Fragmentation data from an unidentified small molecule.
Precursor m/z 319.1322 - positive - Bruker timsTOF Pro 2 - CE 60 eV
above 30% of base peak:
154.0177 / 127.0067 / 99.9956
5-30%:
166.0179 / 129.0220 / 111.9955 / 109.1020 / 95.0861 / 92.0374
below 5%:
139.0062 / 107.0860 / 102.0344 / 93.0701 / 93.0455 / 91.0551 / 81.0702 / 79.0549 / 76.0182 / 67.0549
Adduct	[M+H]+
Formula	C16H19ClN4O
Smiles	O=C(CC1CC2CCC1C2)NCc1nnc2c(Cl)cccn12
